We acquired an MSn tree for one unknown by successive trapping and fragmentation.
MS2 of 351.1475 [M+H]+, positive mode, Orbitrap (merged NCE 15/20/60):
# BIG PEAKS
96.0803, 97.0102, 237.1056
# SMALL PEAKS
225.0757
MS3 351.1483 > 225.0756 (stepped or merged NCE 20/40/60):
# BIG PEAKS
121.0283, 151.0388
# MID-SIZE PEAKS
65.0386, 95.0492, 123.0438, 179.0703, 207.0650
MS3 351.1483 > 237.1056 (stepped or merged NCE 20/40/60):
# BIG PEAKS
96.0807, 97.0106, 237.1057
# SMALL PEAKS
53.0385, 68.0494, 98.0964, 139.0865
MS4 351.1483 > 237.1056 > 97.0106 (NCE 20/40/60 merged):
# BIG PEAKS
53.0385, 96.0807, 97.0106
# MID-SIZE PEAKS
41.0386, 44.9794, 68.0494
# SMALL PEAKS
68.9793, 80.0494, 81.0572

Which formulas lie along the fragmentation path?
C16H23N4O3S+ -(C4H6N2O2)-> C12H17N2OS+ -(C7H12N2O)-> C5H5S+
{"formula": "C16H22N4O3S", "smiles": "n1oc(C2CCCCN2CC(=O)NCc2cccs2)nc1COC"}
